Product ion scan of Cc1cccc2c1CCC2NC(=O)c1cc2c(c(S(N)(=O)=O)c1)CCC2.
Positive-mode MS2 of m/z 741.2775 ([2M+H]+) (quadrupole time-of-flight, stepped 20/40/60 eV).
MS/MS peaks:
-----
> 131.086[100] (C10H11+)
> 160.076[10] (C10H10NO+)
> 224.038[7] (C10H10NO3S+)
> 241.065[78]
-----
Collision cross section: 274.6
